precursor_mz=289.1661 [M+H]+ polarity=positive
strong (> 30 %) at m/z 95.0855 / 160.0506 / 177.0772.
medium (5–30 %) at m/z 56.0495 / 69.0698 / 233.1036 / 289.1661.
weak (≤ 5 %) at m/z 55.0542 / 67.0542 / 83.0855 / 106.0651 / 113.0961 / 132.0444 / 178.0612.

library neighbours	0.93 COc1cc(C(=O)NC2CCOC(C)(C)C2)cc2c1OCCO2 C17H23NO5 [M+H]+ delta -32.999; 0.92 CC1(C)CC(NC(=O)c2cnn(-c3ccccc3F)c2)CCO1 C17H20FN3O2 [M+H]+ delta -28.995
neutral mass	288.1586
formula	C15H20N4O2
fragments	177.0772 C8H9N4O+; 160.0506 C8H6N3O+; 95.0855 C7H11+
smiles	Cn1nnc2cc(C(=O)NC3CCOC(C)(C)C3)ccc21
instrument	Orbitrap ID-X
collision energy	30% (normalized)
